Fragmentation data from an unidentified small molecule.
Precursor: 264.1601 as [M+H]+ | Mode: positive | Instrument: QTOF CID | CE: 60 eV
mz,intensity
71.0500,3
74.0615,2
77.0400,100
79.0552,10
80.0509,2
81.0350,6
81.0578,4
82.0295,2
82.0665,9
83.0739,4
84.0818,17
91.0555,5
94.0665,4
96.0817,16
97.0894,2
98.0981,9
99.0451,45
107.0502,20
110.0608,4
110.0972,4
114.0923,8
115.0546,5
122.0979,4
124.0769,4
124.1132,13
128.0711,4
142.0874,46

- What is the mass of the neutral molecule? 263.1521
- Peak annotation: 142.0874 C7H12NO2+, 107.0502 C7H7O+, 99.0451 C5H7O2+, 84.0818 C5H10N+, 77.0400 C6H5+
- What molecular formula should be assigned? C15H21NO3
- Substructure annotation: carboxylic acid; tertiary amine; benzene ring; piperidine
- Putative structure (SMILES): O=C(O)C1CCCN(CCCOc2ccccc2)C1
